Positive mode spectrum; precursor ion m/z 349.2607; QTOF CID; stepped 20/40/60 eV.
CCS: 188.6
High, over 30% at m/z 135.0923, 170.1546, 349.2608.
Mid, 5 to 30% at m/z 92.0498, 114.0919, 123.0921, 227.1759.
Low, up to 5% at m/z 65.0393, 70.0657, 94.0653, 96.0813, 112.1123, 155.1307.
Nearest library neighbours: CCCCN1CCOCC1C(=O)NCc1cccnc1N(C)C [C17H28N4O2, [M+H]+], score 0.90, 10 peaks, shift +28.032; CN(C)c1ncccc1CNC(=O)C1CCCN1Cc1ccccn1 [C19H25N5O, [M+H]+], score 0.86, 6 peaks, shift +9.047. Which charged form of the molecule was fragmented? [M+H]+. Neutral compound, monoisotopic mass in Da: 348.2525. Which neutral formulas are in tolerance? C12H32N10S (+0.6 ppm), C16H33FN4O3 (-0.7 ppm), C19H32N4O2 (+2.6 ppm); 13 CHNOPSFCl formulas within 10 ppm. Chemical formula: C19H32N4O2. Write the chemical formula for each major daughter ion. 227.1759 C12H23N2O2+; 170.1546 C10H20NO+; 135.0923 C8H11N2+; 123.0921 C7H11N2+; 114.0919 C6H12NO+; 96.0813 C6H10N+; 92.0498 C6H6N+. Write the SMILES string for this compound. CC1CN(C(C(=O)NCc2cccnc2N(C)C)C(C)C)CC(C)O1.
